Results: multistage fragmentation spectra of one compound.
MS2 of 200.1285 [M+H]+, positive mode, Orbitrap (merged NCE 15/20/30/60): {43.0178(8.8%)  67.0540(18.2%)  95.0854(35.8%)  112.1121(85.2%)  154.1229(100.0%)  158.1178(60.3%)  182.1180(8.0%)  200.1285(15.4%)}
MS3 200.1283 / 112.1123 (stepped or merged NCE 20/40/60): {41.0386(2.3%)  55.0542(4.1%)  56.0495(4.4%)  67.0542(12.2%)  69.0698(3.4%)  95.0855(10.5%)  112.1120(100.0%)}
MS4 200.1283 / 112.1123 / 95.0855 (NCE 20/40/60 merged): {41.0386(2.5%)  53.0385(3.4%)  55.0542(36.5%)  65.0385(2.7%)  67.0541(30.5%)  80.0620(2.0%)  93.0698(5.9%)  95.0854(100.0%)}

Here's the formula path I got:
C10H18NO3+, minus C3H4O3 gives C7H14N+, minus H3N gives C7H11+
FORMULA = C10H17NO3
SMILES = CC(=O)NC1(C(=O)O)CCCCCC1
